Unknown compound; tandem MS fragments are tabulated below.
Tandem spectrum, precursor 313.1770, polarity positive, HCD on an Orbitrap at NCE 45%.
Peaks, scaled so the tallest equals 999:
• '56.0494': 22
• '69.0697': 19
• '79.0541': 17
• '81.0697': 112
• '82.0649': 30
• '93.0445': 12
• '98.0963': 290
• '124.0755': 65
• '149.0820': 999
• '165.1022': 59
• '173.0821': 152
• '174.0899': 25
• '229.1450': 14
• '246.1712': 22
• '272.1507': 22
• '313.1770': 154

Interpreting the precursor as [M+H]+ gives M = 313.1770 - 1.0073, i.e. 312.1697 Da.
Mass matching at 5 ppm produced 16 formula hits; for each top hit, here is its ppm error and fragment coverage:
C16H20N6O -0.4 ppm, 100%
C16H28N2S2 +1.1 ppm, 28%
C8H22ClFN10 -1.4 ppm, 31%
C15H24N2O5 +3.8 ppm, 34%
C13H21FN6O2 -4.1 ppm, 91%
best_formula=C16H20N6O ppm_error=-0.4 rdbe=10
Subformula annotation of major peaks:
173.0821 C9H9N4+, loss of C7H12N2O
165.1022 C9H13N2O+, loss of C7H8N4
149.0820 C7H9N4+, loss of C9H12N2O
124.0755 C7H10NO+, loss of C9H11N5
98.0963 C6H12N+, loss of C10H9N5O
82.0649 C5H8N+, loss of C11H13N5O
81.0697 C6H9+, loss of C10H12N6O
Our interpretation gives Tofacitinib (C16H20N6O): c1nc(N(C)C2CN(C(=O)CC#N)CCC2C)c2cc[nH]c2n1
Likely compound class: N-acylpiperidines
